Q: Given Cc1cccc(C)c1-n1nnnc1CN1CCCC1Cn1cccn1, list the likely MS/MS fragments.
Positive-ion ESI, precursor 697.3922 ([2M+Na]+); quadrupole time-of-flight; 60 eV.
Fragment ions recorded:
big peaks [over 30%]: 164.1192, 96.0812
mid-size peaks [5 to 30%]: 360.1905, 186.1006
small peaks [up to 5%]: 213.1108, 188.0710, 168.0671, 84.0810
